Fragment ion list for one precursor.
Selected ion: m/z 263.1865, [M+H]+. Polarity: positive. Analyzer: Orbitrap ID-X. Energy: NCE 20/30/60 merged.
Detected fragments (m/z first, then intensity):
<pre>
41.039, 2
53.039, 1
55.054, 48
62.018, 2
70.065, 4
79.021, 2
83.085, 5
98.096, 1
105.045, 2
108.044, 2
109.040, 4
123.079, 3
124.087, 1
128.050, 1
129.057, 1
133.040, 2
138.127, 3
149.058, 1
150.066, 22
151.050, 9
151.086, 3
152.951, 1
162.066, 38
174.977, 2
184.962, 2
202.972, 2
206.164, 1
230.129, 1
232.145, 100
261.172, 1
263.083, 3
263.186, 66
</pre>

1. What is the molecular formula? C14H22N4O
2. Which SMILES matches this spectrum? c1(NC(=O)NC)cnc(N2CCCCC2C)c(C)c1
